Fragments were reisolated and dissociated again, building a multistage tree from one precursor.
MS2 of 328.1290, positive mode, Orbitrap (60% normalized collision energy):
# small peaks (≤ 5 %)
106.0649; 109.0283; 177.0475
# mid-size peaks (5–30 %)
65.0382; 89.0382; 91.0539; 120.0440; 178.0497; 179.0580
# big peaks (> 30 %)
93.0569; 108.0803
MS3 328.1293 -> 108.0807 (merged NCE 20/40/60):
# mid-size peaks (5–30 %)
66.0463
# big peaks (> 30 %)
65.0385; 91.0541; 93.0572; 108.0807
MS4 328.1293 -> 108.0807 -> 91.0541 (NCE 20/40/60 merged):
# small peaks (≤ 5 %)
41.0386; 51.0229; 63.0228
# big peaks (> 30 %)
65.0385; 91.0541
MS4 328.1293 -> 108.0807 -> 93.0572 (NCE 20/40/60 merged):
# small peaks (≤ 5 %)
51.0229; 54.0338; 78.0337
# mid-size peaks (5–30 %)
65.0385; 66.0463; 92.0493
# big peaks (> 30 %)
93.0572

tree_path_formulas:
C17H18N3O4+ -(C10H8N2O4)-> C7H10N+ -(H3N)-> C7H7+
C17H18N3O4+ -(C10H8N2O4)-> C7H10N+ -(CH3)-> C6H7N+
Q: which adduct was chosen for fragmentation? [M+H]+
State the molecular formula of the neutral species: C17H17N3O4
Molecular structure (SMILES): Cc1ccc(NC(=O)NN=Cc2ccc(OCC(=O)O)cc2)cc1
